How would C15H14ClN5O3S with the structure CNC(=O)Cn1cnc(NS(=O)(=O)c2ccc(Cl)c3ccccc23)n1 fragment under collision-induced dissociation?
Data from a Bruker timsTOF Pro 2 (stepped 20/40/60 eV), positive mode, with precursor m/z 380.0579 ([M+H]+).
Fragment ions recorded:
high, above 30% of base peak: 380.058 [C15H15ClN5O3S+]. mid, 5-30%: 97.051 [C3H5N4+],155.081,161.016 [C10H6Cl+],162.023,216.033. low, below 5%: 126.047 [C10H6+],127.056 [C10H7+],149.016,177.011,189.022,221.082,224.978 [C10H6ClO2S+],314.080,321.021 [C13H10ClN4O2S+].
